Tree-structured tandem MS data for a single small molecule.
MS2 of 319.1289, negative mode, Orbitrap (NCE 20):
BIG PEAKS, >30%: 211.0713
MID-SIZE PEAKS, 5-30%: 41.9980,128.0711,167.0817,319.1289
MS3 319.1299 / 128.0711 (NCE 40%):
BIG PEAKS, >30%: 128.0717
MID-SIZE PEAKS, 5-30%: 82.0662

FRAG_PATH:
C16H19N2O5-, minus C10H9NO3 gives C6H10NO2-
{"adduct": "[M-H]-", "formula": "C16H20N2O5", "smiles": "CC1(C(=O)O)CCCN1C(=O)CNC(=O)OCc1ccccc1"}
